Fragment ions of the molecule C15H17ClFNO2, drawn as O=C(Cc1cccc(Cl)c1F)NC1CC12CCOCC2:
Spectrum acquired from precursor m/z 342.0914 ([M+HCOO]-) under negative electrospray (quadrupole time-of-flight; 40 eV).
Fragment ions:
143.007 100 C7H5ClF-
276.078 45 C15H15ClNO2-
164.997 27
179.011 5
178.004 3
296.086 3 C15H16ClFNO2-
280.052 3 C14H12ClFNO2-
Collision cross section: 188.4
